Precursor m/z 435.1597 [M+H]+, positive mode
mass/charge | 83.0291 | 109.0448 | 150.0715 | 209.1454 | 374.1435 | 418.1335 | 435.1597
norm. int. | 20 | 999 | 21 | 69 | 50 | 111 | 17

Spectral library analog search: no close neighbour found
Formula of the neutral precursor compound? C21H24ClFN4O3
Which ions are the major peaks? 418.1335 C21H22ClFN3O3+; 374.1435 C20H22ClFN3O+; 209.1454 C12H18FN2+; 109.0448 C7H6F+
Key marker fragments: 109.0448 = fluorobenzyl
Compound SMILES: CC1CN(Cc2ccc(F)cc2)CCN1C(=O)COc1ccc(Cl)cc1NC(N)=O
Instrument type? Orbitrap ID-X
Which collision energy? merged NCE 15/20/60
